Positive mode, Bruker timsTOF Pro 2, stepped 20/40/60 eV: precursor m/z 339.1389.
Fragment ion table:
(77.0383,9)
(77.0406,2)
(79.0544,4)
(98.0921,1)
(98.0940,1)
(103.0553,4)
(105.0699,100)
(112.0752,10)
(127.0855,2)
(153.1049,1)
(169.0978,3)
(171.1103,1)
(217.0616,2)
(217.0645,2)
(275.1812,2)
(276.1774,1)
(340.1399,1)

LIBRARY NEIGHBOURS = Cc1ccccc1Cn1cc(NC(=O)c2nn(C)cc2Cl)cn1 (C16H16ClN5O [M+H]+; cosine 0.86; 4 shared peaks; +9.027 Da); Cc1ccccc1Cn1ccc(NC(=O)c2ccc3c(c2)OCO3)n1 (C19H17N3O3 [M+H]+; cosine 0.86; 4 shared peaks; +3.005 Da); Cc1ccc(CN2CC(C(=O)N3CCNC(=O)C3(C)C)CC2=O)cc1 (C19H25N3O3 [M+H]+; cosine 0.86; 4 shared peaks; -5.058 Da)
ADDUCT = [M+H]+
FORMULA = C16H22N2O4S
FRAGMENTS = 112.0752 C6H10NO+; 105.0699 C8H9+; 103.0553 C8H7+; 79.0544 C6H7+; 77.0383 C6H5+
SMILES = Cc1ccccc1CS(=O)(=O)CC(=O)N1CCC(C(N)=O)CC1
